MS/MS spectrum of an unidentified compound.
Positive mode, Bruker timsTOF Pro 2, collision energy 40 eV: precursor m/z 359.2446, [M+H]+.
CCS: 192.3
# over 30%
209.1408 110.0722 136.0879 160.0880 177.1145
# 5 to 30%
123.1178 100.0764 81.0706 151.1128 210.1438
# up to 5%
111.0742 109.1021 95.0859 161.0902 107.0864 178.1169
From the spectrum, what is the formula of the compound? C20H30N4O2. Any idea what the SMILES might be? COC1CC(c2nc(C3CC3)n[nH]2)N(C(=O)C=C2CCC(C)(C)CC2)C1.
